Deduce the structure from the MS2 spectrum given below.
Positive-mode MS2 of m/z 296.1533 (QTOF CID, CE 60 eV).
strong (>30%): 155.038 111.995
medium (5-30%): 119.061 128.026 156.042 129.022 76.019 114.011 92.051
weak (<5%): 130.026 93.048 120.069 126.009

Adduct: [M+H]+
Formula: C15H22ClN3O
Smiles: CCC(C)CC(=O)N1CCN(c2ncccc2Cl)CC1
